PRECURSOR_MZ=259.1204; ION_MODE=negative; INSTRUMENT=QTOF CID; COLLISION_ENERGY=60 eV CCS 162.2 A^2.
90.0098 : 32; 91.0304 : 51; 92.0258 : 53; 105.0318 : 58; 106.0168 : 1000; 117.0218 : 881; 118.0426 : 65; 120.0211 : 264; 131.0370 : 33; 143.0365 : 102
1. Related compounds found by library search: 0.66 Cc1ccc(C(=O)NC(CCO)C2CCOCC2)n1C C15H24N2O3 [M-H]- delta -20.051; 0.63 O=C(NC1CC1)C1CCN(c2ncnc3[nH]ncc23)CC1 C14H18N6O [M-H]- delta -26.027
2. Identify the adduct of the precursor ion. [M-H]-
3. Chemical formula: C13H16N4O2
4. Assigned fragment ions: 143.0365 C7H3N4-, 131.0370 C6H3N4-, 120.0211 C5H2N3O-, 118.0426 C6H4N3-, 106.0168 C5H2N2O-, 92.0258 C4H2N3-, 91.0304 C5H3N2-, 90.0098 C4N3-
5. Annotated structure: N#Cc1cncn(CC(=O)N2CCCCCC2)c1=O
